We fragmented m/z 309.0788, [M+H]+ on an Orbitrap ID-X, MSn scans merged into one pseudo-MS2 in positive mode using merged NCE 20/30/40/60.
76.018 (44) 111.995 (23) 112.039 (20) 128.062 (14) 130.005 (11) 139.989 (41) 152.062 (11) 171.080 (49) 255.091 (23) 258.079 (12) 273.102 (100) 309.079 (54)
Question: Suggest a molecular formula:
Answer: C18H13ClN2O
Question: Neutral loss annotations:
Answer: ClH (hydrogen chloride) to 273.102
Question: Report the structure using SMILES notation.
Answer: O=C(Nc1ccc2c3c(cccc13)CC2)c1cccnc1Cl
